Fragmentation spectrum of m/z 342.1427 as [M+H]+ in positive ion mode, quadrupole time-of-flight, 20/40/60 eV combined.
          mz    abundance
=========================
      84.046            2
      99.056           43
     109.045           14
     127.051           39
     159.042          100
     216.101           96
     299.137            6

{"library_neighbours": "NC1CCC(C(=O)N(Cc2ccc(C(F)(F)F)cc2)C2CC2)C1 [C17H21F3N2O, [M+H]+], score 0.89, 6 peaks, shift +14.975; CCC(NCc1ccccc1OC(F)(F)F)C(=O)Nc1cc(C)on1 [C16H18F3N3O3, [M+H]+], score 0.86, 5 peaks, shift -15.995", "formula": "C16H18F3N3O2", "smiles": "NC(=O)NC1(C(=O)N(Cc2ccc(C(F)(F)F)cc2)C2CC2)CC1", "name": "1-(carbamoylamino)-N-cyclopropyl-N-{[4-(trifluoromethyl)phenyl]methyl}cyclopropane-1-carboxamide"}
